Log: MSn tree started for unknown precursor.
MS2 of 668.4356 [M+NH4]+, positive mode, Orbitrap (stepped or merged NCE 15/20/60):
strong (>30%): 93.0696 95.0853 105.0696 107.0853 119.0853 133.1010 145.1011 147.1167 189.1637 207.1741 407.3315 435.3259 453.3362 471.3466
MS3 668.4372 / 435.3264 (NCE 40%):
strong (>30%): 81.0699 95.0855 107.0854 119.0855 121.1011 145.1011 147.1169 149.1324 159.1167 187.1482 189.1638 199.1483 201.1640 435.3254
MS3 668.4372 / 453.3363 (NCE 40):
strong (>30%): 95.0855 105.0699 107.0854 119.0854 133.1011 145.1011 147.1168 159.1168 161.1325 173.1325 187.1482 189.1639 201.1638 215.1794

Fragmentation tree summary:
C36H62NO10+, minus C6H19NO8 gives C30H43O2+
C36H62NO10+, minus C6H17NO7 gives C30H45O3+
1. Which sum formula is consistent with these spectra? C36H58O10
2. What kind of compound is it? Terpene glycosides
3. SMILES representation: CC1CCC2(C(=O)OC3OC(CO)C(O)C(O)C3O)CCC3(C)C(=CCC4C5(C)CCC(O)C(C)(CO)C5CCC43C)C2C1(C)O
4. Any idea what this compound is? Pedunculoside
